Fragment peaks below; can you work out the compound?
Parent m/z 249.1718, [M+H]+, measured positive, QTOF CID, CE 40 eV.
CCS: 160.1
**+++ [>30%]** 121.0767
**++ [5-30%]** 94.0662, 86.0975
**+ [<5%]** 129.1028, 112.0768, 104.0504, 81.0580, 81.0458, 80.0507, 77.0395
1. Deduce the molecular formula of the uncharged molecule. C13H20N4O
2. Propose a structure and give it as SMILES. CC1CCCN1C(=O)NC1CCc2cn[nH]c2C1
3. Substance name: 2-methyl-N-(4,5,6,7-tetrahydro-1H-indazol-6-yl)pyrrolidine-1-carboxamide
